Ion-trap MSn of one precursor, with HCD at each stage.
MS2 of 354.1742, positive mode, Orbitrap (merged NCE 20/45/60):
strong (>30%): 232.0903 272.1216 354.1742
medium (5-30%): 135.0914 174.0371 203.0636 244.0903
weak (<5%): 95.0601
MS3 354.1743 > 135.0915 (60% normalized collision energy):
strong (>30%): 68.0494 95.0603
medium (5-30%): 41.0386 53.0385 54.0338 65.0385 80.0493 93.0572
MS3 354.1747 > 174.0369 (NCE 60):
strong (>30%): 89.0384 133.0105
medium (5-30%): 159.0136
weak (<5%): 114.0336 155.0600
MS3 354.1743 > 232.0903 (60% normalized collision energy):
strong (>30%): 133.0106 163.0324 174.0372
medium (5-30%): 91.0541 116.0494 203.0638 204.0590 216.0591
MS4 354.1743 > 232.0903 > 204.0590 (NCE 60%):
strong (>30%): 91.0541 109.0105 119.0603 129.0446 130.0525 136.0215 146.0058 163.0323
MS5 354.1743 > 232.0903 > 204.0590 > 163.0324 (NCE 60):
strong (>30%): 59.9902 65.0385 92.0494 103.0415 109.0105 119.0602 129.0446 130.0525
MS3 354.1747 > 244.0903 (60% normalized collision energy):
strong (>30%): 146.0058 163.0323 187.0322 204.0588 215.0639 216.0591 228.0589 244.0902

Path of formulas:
C19H24N5S+ -(C11H13N3S)-> C8H11N2+
C19H24N5S+ -(C9H16N4)-> C10H8NS+
C19H24N5S+ -(C7H10N2)-> C12H14N3S+ -(C2H4)-> C10H10N3S+ -(C2H3N)-> C8H7N2S+
C19H24N5S+ -(C6H10N2)-> C13H14N3S+
In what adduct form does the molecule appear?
[M+H]+
What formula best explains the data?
C19H23N5S
Output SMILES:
Cc1cnn(CC2CN(c3nc(C)nc4sc5c(c34)CCCC5)C2)c1
